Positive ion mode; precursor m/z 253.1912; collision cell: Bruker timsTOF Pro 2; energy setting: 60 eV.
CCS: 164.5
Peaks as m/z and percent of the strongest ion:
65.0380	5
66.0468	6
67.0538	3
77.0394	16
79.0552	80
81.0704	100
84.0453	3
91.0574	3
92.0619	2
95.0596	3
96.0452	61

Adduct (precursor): [M+H]+
Determine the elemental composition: C14H24N2O2
What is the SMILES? Cc1cc(CNC(C)(CO)C2CCCCC2)on1
